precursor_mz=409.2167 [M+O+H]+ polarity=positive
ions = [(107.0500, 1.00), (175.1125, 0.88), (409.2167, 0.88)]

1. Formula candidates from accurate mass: C20H37ClO3S (-1.7 ppm), C21H32N2O3S (+2.9 ppm), C18H33F5OS (-6.9 ppm); 61 CHNOPSFCl formulas within 10 ppm
2. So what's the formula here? C21H32N2O3S
3. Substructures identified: sulfone; tertiary amine; benzene ring; piperidine
4. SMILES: O=S1(=O)CCN(C2CCN(Cc3ccccc3OC3CCCC3)CC2)CC1
5. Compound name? 4-(1-{[2-(cyclopentyloxy)phenyl]methyl}piperidin-4-yl)-1lambda6-thiomorpholine-1,1-dione
6. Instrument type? Bruker timsTOF Pro 2
7. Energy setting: 20 eV
8. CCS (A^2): 207.0
